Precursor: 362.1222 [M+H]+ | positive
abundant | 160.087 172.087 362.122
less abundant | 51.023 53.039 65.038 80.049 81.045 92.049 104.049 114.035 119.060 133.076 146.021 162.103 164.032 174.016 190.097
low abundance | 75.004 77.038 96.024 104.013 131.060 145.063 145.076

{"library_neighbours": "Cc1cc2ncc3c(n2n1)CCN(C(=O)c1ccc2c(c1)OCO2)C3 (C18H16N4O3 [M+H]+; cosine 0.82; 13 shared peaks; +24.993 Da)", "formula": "C17H14F3N5O", "smiles": "n12nc(C)cc1ncc1c2CCN(C(=O)c2ccc(C(F)(F)F)nc2)C1", "instrument": "Orbitrap ID-X, MSn scans merged into one pseudo-MS2", "collision_energy": "stepped or merged NCE 20/40/45/60"}
